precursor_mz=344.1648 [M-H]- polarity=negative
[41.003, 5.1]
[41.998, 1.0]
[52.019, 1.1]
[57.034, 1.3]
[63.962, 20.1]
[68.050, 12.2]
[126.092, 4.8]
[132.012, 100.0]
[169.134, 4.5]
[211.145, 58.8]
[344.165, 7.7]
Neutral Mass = 345.1722
Formula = C15H27N3O4S
Fragments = 211.145 C11H19N2O2-; 169.134 C9H17N2O-; 132.012 C4H6NO2S-; 126.092 C7H12NO-; 68.050 C4H6N-; 63.962 O2S-; 41.003 C2HO-
Smiles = C1N(C(=O)CC2(C)CCS(=O)(=O)N2)CC(=O)N(C(C)C)C1(C)C
Instrument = Orbitrap ID-X
Collision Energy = merged NCE 15/20/60
